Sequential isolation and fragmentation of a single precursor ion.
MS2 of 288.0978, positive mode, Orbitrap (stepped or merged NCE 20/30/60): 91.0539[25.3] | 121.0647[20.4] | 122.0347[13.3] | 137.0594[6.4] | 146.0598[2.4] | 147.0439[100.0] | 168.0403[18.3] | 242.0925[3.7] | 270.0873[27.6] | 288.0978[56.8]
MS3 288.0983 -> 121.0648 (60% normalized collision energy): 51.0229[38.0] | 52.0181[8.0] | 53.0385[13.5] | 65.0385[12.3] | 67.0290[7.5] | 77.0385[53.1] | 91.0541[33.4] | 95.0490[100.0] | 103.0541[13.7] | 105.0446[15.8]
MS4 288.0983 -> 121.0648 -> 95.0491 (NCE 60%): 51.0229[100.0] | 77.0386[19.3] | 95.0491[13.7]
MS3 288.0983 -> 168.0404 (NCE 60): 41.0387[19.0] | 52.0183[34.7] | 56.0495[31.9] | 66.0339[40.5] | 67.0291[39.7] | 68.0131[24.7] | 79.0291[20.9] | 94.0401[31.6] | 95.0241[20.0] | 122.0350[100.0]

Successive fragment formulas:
C14H14N3O4+ -(C6H5N3O3)-> C8H9O+ -(C2H2)-> C6H7O+
C14H14N3O4+ -(C8H8O)-> C6H6N3O3+
What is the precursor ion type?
[M+H]+
Provide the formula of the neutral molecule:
C14H13N3O4
Proposed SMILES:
O=C(O)Cn1ccc(NC(=O)c2ccc3c(c2)CCO3)n1
